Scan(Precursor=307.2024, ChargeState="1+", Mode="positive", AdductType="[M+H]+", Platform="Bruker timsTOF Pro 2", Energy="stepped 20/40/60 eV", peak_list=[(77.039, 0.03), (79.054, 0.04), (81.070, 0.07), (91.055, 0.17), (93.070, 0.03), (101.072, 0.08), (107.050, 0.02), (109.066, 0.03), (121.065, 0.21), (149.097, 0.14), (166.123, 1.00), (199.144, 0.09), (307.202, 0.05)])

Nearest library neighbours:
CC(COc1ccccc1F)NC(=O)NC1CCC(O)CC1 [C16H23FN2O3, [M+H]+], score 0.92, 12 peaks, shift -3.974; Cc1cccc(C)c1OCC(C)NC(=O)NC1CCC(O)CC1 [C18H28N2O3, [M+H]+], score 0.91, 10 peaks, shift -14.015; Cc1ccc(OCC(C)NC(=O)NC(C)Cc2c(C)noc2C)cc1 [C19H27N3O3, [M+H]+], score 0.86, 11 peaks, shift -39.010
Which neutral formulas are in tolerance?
C17H26N2O3 (+2.6 ppm), C15H31O4P (-2.8 ppm), C10H23FN8O2 (+7.6 ppm), C17H29ClF2 (+8.3 ppm), C14H30N2O3S (-8.5 ppm); 14 CHNOPSFCl formulas within 10 ppm
Give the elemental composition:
C17H26N2O3
Which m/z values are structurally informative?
77.039 = phenyl
So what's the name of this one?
1-(4-hydroxycyclohexyl)-3-[1-(3-methylphenoxy)propan-2-yl]urea
Write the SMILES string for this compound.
Cc1cccc(OCC(C)NC(=O)NC2CCC(O)CC2)c1
